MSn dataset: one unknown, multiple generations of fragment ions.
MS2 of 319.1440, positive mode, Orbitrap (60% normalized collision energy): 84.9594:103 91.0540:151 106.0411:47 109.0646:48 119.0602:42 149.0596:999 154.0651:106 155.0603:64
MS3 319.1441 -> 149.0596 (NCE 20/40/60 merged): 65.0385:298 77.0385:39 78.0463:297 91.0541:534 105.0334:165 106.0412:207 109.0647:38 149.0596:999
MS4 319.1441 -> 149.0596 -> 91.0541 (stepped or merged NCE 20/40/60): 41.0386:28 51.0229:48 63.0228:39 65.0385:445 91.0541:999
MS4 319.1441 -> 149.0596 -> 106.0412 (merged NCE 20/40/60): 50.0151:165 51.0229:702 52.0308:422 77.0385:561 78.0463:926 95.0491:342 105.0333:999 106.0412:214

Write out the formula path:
C20H19N2O2+ -(C11H10N2)-> C9H9O2+ -(C2H2O2)-> C7H7+
C20H19N2O2+ -(C11H10N2)-> C9H9O2+ -(C2H3O)-> C7H6O+
Q: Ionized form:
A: [M+H]+
Q: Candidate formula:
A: C20H18N2O2
Q: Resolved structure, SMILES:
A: COc1cc(C)ccc1C(=O)NN=Cc1cccc2ccccc12
